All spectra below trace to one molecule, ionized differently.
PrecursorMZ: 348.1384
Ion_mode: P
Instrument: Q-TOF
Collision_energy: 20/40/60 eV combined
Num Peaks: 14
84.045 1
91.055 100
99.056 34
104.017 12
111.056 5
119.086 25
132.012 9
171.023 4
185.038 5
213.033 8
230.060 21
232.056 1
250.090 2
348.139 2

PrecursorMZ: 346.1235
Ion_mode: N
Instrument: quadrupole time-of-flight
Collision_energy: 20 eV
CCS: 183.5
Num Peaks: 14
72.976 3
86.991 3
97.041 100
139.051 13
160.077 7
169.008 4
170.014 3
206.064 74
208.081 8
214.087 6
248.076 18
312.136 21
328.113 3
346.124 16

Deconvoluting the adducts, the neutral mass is 347.1311 from 348.1384 as [M+H]+; 347.1308 from 346.1235 as [M-H]-.
{"formula": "C17H21N3O3S", "fragments": "from the [M-H]- precursor, 248.076 C13H14NO2S-, 208.081 C11H14NOS-, 206.064 C11H12NOS-, 139.051 C6H7N2O2-, 97.041 C4H5N2O-", "smiles": "CCC(NC(=O)CSCC(=O)Nc1cc(C)on1)c1ccccc1"}
